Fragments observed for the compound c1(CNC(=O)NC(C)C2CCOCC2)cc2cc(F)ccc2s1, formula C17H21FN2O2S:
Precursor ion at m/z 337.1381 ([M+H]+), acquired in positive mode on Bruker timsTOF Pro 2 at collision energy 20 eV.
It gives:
TALL | 165.0173 [C9H6FS+]
MEDIUM | 113.0963 [C7H13O+] / 130.1228 [C7H16NO+] / 167.0132 / 182.0436 [C9H9FNS+] / 337.1391 [C17H22FN2O2S+]
SHORT | 95.0859 [C7H11+] / 156.1024 [C8H14NO2+] / 225.0499 [C10H10FN2OS+]
Ion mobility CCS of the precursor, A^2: 176.2
